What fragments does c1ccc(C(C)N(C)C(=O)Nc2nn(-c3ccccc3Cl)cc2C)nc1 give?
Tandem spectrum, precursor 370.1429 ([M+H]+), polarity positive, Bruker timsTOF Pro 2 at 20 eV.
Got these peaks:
|Product m/z|Abundance|annotation|
|-----|-----|-----|
|106.066|9|C7H8N+|
|137.108|69|C8H13N2+|
|163.087|5|C9H11N2O+|
|234.044|100|C11H9ClN3O+|
Collision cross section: 186.9
